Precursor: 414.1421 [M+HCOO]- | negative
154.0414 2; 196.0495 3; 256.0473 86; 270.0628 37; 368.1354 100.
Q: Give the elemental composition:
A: C18H19N5O4
Q: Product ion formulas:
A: 368.1354 C18H18N5O4-, 270.0628 C12H8N5O3-, 256.0473 C11H6N5O3-
Q: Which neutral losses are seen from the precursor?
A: CH2O2 (formic acid from the adduct) to 368.1354
Q: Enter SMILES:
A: O=c1c2cnn(-c3ccccc3[N+](=O)[O-])c2ncn1CC1(O)CCCCC1
Q: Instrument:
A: Bruker timsTOF Pro 2
Q: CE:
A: stepped 20/40/60 eV
Q: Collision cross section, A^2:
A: 270.1
